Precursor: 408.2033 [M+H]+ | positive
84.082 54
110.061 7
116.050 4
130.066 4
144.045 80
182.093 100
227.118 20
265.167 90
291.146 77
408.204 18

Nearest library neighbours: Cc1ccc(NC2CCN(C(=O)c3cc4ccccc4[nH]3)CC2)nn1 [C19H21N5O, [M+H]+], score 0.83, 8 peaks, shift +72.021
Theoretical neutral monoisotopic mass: 407.1957
Molecular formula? C22H25N5O3
For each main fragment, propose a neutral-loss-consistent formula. 291.146 C14H19N4O3+, 265.167 C13H21N4O2+, 227.118 C14H15N2O+, 182.093 C8H12N3O2+, 144.045 C9H6NO+, 116.050 C8H6N+, 110.061 C6H8NO+, 84.082 C5H10N+
Canonical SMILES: O=C(c1cc2ccccc2[nH]1)N1CCCC(n2ncc(N3CCC(O)C3)cc2=O)C1
Which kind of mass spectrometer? Bruker timsTOF Pro 2
Collision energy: 40 eV
CCS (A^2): 205.1
